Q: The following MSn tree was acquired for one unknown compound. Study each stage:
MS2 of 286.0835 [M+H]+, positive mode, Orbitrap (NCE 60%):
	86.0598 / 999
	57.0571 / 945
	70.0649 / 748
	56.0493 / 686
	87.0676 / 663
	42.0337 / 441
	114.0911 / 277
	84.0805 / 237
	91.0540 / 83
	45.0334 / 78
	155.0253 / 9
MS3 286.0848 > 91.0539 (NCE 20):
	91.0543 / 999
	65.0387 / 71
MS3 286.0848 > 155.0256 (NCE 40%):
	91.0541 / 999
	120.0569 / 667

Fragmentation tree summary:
C13H17ClNO4+ -(C5H9NO3)-> C8H8ClO+
Question: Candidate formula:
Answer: C13H16ClNO4
Question: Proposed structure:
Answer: C(=O)(O)c1ccc(OCCN2CCOCC2)c(Cl)c1
